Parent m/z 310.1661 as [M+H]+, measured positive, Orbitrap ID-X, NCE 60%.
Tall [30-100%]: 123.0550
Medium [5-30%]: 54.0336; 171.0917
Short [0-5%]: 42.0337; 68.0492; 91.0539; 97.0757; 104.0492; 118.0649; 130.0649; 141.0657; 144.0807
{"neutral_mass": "309.1590", "precursor_ion": "C17H20N5O+", "fragments": "171.0917 C11H11N2+; 123.0550 C6H7N2O+; 54.0336 C3H4N+", "formula": "C17H19N5O", "rdbe": "11", "groups": "amide, benzene ring, pyrazole", "smiles": "O=C(NCCc1ccn(-c2ccccc2)n1)c1cc(C)nn1C"}
